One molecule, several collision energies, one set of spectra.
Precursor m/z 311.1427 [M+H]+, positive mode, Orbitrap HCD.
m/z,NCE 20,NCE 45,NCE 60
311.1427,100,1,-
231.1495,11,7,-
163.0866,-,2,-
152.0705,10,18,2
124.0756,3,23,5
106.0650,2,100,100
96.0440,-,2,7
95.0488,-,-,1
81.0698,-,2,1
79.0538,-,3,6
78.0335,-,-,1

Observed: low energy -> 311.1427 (C15H23N2O3S+) base peak; high energy -> 106.0650 (C7H8N+) base peak.
What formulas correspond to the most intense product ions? 231.1495 C14H19N2O+; 124.0756 C7H10NO+; 106.0650 C7H8N+
Which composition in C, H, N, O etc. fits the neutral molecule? C15H22N2O3S
Assigned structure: CCc1cccnc1C(=O)N1CCCC(S(C)(=O)=O)CC1
